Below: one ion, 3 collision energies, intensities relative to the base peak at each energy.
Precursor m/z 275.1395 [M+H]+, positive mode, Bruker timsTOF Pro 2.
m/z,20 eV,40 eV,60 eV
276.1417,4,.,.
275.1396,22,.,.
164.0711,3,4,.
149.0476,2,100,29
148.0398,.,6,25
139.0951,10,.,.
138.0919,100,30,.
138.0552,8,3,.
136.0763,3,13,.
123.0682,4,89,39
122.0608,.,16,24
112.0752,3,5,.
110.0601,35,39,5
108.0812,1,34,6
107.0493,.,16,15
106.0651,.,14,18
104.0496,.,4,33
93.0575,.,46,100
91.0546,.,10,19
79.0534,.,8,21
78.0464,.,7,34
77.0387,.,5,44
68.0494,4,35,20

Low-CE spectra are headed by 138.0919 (C8H12NO+); high-CE spectra are headed by 93.0575 (C6H7N+).
Q: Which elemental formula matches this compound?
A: C15H18N2O3
Q: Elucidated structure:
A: COc1ccc(C)cc1NC(=O)Cc1c(C)noc1C
